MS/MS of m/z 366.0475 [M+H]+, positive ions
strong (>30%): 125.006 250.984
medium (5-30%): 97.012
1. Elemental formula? C16H15NO5S2
2. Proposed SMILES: O=C(O)C1CCN(C(=O)c2ccc(S(=O)(=O)c3ccccc3)s2)C1
3. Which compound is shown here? 1-[5-(benzenesulfonyl)thiophene-2-carbonyl]pyrrolidine-3-carboxylic acid
4. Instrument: Bruker timsTOF Pro 2
5. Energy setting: 40 eV
6. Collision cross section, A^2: 186.5
